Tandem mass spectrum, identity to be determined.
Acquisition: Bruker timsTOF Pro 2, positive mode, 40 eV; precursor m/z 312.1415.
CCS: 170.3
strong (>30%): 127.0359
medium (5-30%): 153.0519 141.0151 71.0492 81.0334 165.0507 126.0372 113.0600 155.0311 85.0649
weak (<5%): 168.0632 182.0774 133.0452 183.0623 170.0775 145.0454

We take [M+H]+, so the intact neutral weighs 312.1415 - 1.0073 = 311.1342 Da.
Mass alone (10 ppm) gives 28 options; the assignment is C16H19F2NO3, error +3.0 ppm, RDBE 7.
Product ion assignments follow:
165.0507 C10H7F2+, loss of C6H13NO3
155.0311 C8H5F2O+, loss of C8H15NO2
153.0519 C9H7F2+, loss of C7H13NO3
141.0151 C7H3F2O+, loss of C9H17NO2
127.0359 C7H5F2+, loss of C9H15NO3
113.0600 C6H9O2+, loss of C10H11F2NO
85.0649 C5H9O+, loss of C11H11F2NO2
81.0334 C5H5O+, loss of C11H15F2NO2
71.0492 C4H7O+, loss of C12H13F2NO2
Substructures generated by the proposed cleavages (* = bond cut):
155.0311 *COC(*)c1ccc(F)c(F)c1
141.0151 *OC(*)c1ccc(F)c(F)c1
127.0359 *C(*)c1ccc(F)c(F)c1
113.0600 *C(C(=O)OC)C1CC1
Taken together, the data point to O1CCC(NC(C(=O)OC)C2CC2)C1c1ccc(F)c(F)c1 (C16H19F2NO3).
